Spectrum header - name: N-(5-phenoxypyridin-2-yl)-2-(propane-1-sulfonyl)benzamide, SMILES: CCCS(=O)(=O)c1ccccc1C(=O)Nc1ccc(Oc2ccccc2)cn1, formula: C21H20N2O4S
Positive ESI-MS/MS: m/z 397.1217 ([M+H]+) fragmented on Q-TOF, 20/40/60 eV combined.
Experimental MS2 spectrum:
strong (>30%): 168.9958 [C7H5O3S+] 211.0430 [C10H11O3S+]
medium (5-30%): 397.1223 [C21H21N2O4S+] 104.0261 [C7H4O+]
weak (<5%): 97.0113 [C5H5S+] 113.0061 [C5H5OS+] 141.0010 [C6H5O2S+]
Collision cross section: 196.3
